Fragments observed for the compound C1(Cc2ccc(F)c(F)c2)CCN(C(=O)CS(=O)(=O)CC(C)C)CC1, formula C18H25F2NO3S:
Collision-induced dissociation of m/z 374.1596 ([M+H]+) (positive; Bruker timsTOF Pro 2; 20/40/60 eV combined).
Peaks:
-----
[126.0917:13];
[127.0358:20];
[153.0516:5];
[165.0516:7];
[166.0590:9];
[196.0935:10];
[210.1093:7];
[212.1250:24];
[238.1042:5];
[253.1270:6];
[254.1353:22];
[374.1608:100]
-----
Ion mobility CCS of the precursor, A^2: 191.8
